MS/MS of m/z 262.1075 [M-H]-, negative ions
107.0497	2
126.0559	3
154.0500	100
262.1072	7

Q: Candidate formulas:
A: C9H17F4NO3 (+1.2 ppm), C15H18FNS (+1.4 ppm), C7H14FN7O3 (+2.1 ppm), C5H16F3N7S (+3.0 ppm), C14H17NO4 (-3.7 ppm); 8 CHNOPSFCl formulas within 5 ppm
Q: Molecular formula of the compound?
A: C14H17NO4
Q: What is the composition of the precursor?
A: C14H16NO4-
Q: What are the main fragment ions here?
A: 154.0500 C7H8NO3-
Q: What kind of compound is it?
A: Benzenoids / Benzene and substituted derivatives
Q: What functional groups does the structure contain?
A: carboxylic acid; carbamate; benzene ring; piperidine
Q: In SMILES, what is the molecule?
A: OC(=O)C1CCCCN1C(=O)OCc1ccccc1
Q: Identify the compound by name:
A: (S)-1-N-Cbz-Pipecolinic acid
Q: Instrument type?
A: Orbitrap ID-X
Q: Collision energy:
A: NCE 15/20/60 merged
